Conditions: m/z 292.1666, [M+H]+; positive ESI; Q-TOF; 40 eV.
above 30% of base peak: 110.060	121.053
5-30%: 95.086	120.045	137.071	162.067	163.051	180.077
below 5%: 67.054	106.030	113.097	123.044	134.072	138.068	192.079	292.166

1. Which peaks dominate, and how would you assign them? 192.079 C9H10N3O2+, 180.077 C8H10N3O2+, 163.051 C8H7N2O2+, 162.067 C8H8N3O+, 137.071 C7H9N2O+, 134.072 C7H8N3+, 110.060 C6H8NO+, 95.086 C7H11+
2. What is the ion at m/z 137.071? C7H9N2O+
3. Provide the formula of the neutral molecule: C15H21N3O3
4. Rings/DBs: 7
5. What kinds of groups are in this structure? aniline nitrogen, furan
6. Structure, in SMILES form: Cc1cc(-c2nnc(NCC3(C)CCOCC3)o2)c(C)o1
